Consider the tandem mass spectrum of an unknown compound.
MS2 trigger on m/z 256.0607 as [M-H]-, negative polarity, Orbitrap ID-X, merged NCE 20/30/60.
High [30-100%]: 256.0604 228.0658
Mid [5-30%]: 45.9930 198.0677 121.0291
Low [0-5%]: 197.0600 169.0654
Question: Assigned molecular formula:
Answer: C14H11NO4
Question: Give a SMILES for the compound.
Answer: O=Cc1cc(Cc2ccccc2)cc([N+](=O)[O-])c1O
